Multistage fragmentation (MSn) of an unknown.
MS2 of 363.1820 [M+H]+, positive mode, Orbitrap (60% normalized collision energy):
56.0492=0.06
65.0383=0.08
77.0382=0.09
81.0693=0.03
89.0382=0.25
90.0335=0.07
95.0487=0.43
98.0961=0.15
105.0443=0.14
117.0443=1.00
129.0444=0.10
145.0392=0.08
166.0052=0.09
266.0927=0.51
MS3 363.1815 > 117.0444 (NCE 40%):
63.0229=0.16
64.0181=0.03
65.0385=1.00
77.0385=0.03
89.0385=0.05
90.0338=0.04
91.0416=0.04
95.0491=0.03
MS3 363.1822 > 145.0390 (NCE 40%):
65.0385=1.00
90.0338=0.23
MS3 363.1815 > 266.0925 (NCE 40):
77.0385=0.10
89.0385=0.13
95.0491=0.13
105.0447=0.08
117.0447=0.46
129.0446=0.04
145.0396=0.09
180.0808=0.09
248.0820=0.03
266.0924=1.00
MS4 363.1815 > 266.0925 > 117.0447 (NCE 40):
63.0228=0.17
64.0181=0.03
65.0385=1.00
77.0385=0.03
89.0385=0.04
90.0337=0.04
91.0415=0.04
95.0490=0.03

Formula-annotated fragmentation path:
C21H23N4O2+ -(C6H11N)-> C15H12N3O2+
Determine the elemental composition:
C21H22N4O2
Annotation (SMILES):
CC1CN(C(=O)c2nc(-c3ccccc3)n(-c3ccccc3)n2)CC(C)O1
